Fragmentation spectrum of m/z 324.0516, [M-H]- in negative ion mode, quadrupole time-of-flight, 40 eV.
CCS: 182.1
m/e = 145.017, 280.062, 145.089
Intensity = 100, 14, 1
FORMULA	C17H11NO6
RDBE	13
SMILES	O=C(O)c1ccc2c(c1)C(=O)N(Cc1ccc3c(c1)OCO3)C2=O
NAME	2-[(1,3-dioxaindan-5-yl)methyl]-1,3-dioxo-2,3-dihydro-1H-isoindole-5-carboxylic acid
